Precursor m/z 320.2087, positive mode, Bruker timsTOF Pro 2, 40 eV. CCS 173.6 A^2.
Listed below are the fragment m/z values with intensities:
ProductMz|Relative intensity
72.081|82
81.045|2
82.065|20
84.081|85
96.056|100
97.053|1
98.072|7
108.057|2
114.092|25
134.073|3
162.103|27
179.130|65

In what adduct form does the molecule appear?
[M+H]+
Give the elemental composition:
C16H25N5O2
Annotated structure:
CCCC(NC(C)=O)C(=O)N1CCC(Nc2cccnn2)CC1
